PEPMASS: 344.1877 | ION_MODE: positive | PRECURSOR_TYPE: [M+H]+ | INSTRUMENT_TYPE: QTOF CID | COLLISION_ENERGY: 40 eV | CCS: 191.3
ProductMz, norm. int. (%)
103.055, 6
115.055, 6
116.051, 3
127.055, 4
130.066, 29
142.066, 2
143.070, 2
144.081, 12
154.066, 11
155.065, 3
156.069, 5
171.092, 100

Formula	C21H21N5
Smiles	c1cccc(-c2nn(C)cc2CNCc2cc(-c3ccccc3)[nH]n2)c1
